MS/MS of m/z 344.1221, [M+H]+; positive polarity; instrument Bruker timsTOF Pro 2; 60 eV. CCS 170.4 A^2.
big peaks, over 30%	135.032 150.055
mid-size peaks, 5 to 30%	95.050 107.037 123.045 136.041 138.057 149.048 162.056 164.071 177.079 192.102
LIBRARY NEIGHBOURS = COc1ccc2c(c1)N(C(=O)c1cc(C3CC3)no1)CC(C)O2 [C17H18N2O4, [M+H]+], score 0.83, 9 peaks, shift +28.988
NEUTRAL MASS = 343.1144
FORMULA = C15H16F3N3O3
SMILES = COc1ccc2c(c1)N(Cc1nc(CC(F)(F)F)no1)CC(C)O2
NAME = 6-methoxy-2-methyl-4-{[3-(2,2,2-trifluoroethyl)-1,2,4-oxadiazol-5-yl]methyl}-3,4-dihydro-2H-1,4-benzoxazine
